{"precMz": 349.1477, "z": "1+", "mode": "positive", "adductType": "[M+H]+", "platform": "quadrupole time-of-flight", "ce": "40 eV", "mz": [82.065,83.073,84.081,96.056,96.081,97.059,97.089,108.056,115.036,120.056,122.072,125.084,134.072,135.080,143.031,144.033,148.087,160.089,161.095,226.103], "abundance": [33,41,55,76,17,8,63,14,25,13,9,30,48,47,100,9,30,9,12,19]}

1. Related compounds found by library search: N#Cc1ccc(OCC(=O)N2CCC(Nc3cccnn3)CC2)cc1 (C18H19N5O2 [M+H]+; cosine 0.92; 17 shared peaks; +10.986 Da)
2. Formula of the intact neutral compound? C17H18F2N4O2
3. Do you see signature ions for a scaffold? 84.081 = tetrahydropyridinium (piperidine type)
4. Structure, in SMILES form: O=C(COc1ccc(F)cc1F)N1CCC(Nc2cccnn2)CC1
